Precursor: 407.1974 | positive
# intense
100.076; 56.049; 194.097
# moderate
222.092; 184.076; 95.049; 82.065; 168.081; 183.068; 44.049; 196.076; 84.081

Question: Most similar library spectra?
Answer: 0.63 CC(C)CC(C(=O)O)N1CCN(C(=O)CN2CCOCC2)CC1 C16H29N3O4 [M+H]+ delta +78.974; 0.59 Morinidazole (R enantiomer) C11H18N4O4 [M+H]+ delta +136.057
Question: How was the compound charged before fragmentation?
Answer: [M+H]+
Question: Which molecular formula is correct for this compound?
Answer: C24H26N2O4
Question: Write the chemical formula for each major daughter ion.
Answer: 194.097 C14H12N+, 100.076 C5H10NO+, 56.049 C3H6N+
Question: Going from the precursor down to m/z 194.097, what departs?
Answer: C10H15NO4
Question: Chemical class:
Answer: Carbazoles
Question: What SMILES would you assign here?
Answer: COc1ccccc1OCCNCC(O)COc1cccc2[nH]c3ccccc3c12
Question: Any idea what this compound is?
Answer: carvedilol
Question: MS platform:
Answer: Orbitrap ID-X
Question: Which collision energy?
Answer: NCE 60
